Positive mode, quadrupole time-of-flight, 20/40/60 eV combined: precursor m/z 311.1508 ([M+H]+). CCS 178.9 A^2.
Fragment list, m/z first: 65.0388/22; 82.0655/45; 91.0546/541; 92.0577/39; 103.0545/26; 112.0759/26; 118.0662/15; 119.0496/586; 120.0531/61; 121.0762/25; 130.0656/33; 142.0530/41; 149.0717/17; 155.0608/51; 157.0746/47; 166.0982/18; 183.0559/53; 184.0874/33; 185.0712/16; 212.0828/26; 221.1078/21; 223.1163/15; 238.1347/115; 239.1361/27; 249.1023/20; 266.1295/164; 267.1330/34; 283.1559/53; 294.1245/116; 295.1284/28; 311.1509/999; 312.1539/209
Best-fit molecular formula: C17H18N4O2. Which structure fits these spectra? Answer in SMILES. Cc1ccc(-c2nc(C#N)c(N3CCC(C(N)=O)CC3)o2)cc1.
